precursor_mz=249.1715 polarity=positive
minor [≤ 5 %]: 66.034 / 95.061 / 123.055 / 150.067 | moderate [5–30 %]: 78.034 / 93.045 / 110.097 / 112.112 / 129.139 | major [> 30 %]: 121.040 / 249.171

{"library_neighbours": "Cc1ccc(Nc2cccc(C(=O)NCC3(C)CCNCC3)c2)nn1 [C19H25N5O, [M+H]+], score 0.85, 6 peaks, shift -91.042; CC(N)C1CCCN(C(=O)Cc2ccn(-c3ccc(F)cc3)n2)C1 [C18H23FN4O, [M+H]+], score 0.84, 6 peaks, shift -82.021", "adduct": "[M+H]+", "candidate_formulas": "C13H20N4O (+2.1 ppm), C10H21FN4O2 (-2.5 ppm), C12H24O5 (+7.5 ppm); 6 CHNOPSFCl formulas within 10 ppm", "formula": "C13H20N4O", "smiles": "C1CC(CNC(=O)c2cnccc2N)CN(C)C1", "name": "4-amino-N-[(1-methylpiperidin-3-yl)methyl]pyridine-3-carboxamide", "instrument": "Bruker timsTOF Pro 2", "collision_energy": "stepped 20/40/60 eV", "ccs": "158.2"}
